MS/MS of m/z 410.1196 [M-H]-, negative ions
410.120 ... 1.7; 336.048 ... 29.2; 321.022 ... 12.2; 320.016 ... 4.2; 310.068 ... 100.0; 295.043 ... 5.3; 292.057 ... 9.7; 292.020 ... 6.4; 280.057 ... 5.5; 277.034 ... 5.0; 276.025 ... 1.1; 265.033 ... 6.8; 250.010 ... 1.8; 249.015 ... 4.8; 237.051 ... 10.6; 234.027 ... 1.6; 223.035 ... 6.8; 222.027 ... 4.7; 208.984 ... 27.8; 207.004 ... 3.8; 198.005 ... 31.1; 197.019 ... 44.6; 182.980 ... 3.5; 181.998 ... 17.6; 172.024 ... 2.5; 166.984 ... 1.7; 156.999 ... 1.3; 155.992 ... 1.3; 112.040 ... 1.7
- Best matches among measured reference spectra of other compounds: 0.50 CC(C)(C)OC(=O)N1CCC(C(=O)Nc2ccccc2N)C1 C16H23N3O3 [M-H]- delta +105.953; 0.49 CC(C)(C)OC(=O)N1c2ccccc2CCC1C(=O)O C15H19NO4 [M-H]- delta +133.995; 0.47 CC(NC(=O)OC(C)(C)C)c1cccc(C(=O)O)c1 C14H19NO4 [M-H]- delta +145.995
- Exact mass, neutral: 411.1264
- Formula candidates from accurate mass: C18H22FN3O5S (+1.1 ppm), C15H29ClF3NO2S2 (-2.8 ppm), C16H19ClF5N5 (+4.8 ppm), C19H23FNO6P (+5.3 ppm), C9H21F4N9OS2 (+5.4 ppm); 177 CHNOPSFCl formulas within 10 ppm
- Formula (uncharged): C18H22FN3O5S
- Top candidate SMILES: COc1cc(F)cc2sc(NC(=O)C3COCCN3C(=O)OC(C)(C)C)nc12
- Identify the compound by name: tert-butyl 3-[(6-fluoro-4-methoxy-1,3-benzothiazol-2-yl)carbamoyl]morpholine-4-carboxylate
- MS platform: Bruker timsTOF Pro 2
- Collision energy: 40 eV
- CCS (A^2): 197.7
